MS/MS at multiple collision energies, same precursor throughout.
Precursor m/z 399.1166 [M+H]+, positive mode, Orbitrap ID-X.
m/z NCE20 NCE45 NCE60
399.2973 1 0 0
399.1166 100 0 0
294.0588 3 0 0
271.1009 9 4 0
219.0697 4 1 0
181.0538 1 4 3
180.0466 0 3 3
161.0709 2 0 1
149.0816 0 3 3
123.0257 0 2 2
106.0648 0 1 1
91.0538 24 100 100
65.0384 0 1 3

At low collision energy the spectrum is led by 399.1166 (C17H19N8S2+); at high energy, 91.0538 (C7H7+) takes over.
{"fragments": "91.0538 C7H7+", "formula": "C17H18N8S2", "smiles": "Cc1cc(C)n2nc(SCc3nnc(SCc4ccccc4)n3N)nc2n1"}
